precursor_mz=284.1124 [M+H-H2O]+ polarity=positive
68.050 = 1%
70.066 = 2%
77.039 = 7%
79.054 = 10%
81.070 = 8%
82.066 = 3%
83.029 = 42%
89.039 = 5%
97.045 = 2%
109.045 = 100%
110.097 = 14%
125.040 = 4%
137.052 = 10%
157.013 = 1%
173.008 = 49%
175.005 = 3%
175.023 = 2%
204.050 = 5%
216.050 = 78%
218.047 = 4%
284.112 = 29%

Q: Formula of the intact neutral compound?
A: C14H20FNO3S
Q: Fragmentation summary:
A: 216.050 C9H11FNO2S+; 173.008 C7H6FO2S+; 137.052 C4H11NO2S+; 110.097 C7H12N+; 109.045 C7H6F+; 81.070 C6H9+; 79.054 C6H7+; 77.039 C6H5+
Q: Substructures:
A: alcohol, sulfonamide, benzene ring, aryl fluoride
Q: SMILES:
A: Cc1ccc(F)c(S(=O)(=O)N(C)CC2(O)CCCC2)c1
Q: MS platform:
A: Bruker timsTOF Pro 2
Q: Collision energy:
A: 20/40/60 eV combined
Q: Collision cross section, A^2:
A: 160.7
